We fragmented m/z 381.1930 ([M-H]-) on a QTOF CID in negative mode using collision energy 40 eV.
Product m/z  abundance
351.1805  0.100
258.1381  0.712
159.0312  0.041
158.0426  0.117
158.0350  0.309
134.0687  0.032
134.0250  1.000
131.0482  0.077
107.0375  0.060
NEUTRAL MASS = 382.2005
FORMULA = C21H26N4O3
FRAGMENTS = 351.1805 C20H23N4O2-, 158.0350 C8H4N3O-, 134.0250 C7H4NO2-
GROUPS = amide, secondary amine, benzene ring, piperidine, pyrrolidine
SMILES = C1(CC(=O)Nc2ccc(OCc3noc(C4CC4)n3)cc2)CC2CCC(C1)N2
